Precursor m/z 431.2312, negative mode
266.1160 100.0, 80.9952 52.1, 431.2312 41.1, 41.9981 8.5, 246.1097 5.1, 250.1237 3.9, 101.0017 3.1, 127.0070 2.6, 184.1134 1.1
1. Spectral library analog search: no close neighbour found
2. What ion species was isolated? [M-H]-
3. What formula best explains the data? C22H32F4N2O2
4. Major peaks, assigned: 101.0017 C2HF4-; 80.9952 C2F3-; 41.9981 CNO-
5. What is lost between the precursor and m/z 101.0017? C20H30N2O2
6. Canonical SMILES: CC(NC(=O)C(F)(F)C(F)(F)C(=O)NC(C)C1CC2CCC1C2)C1CC2CCC1C2
7. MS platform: Orbitrap ID-X, MSn scans merged into one pseudo-MS2
8. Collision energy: merged NCE 20/30/40/60
